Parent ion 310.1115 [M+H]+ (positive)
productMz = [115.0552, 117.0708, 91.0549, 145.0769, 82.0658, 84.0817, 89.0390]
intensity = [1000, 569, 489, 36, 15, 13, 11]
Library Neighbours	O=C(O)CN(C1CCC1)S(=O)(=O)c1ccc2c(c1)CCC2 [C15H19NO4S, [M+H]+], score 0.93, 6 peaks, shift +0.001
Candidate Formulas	C15H19NO4S (+2.4 ppm), C11H18F2N3O3P (-3.8 ppm), C11H19NO9 (-5.7 ppm); 40 CHNOPSFCl formulas within 10 ppm
Formula	C15H19NO4S
Diagnostic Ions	91.0549 = benzyl/tropylium
Groups	carboxylic acid; sulfonamide; benzene ring; piperidine
Smiles	O=C(O)C1CCCN(S(=O)(=O)c2ccc3c(c2)CCC3)C1
Instrument	Bruker timsTOF Pro 2
Collision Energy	60 eV
Ccs	166.2
